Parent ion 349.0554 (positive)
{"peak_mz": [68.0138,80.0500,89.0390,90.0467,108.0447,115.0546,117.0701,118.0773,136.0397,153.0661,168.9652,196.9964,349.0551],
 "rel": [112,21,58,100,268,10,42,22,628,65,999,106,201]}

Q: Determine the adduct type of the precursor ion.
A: [M+H]+
Q: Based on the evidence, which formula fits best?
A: C16H17BrN2O2
Q: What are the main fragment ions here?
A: 196.9964 C9H10Br+, 168.9652 C7H6Br+, 153.0661 C7H9N2O2+, 136.0397 C7H6NO2+, 108.0447 C6H6NO+, 90.0467 C7H6+, 89.0390 C7H5+, 68.0138 C3H2NO+
Q: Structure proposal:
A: CC(Cc1ccccc1Br)NC(=O)c1conc1C1CC1
Q: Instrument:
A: Bruker timsTOF Pro 2
Q: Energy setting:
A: 20/40/60 eV combined
Q: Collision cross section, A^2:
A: 166.3
